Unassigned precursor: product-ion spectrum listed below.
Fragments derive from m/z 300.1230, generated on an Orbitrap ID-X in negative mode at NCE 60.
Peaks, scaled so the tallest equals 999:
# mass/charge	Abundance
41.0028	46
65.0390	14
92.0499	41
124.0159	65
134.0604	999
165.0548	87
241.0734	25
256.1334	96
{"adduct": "[M-H]-", "fragments": "256.1334 C16H18NO2-, 165.0548 C9H9O3-, 134.0604 C8H8NO-, 92.0499 C6H6N-, 41.0028 C2HO-", "neutral_losses": "CO2 (carbon dioxide) to 256.1334", "formula": "C17H19NO4", "groups": "carboxylic acid; amide; ketone; benzene ring", "smiles": "C(=O)(O)C1C2CCC(C2)C1C(=O)Nc1cccc(C(C)=O)c1"}
